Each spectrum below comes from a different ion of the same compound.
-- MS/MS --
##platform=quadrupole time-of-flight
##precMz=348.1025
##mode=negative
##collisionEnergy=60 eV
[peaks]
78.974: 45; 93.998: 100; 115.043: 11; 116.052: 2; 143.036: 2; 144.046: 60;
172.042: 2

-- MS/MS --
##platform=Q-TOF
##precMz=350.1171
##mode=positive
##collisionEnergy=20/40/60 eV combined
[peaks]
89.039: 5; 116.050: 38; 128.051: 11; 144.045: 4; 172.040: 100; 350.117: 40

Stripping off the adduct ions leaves 349.1098 from 348.1025 as [M-H]-; 349.1098 from 350.1171 as [M+H]+.
1. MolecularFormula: C16H19N3O4S
2. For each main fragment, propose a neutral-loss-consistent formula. from the [M+H]+ precursor, 172.040 C10H6NO2+, 144.045 C9H6NO+, 128.051 C9H6N+, 116.050 C8H6N+
3. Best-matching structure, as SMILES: C(=O)(c1cc2ccccc2[nH]c1=O)N1CCCC(NS(C)(=O)=O)C1
